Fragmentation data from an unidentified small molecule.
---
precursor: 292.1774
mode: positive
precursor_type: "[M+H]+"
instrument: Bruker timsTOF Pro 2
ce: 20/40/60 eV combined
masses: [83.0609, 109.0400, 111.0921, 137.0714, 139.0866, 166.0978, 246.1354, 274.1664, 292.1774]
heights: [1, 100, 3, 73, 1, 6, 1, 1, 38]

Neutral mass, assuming [M+H]+: 292.1774 - 1.0073 = 291.1701 Da.
Elemental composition C14H21N5O2 (+2.1 ppm, RDBE 7), picked from 9 formulas within 10 ppm.
The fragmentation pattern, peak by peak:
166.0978 C8H12N3O+, loss of C6H10N2O
137.0714 C7H9N2O+, loss of C7H13N3O
109.0400 C5H5N2O+, loss of C9H17N3O
Substructures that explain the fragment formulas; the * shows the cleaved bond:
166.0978 *CNC(=O)c1cc(C)nn1CC
137.0714 *C(=O)c1cc(C)nn1CC
Solution: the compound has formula C14H21N5O2 and SMILES CCn1nc(C)cc1C(=O)NCc1noc(C(C)(C)C)n1.
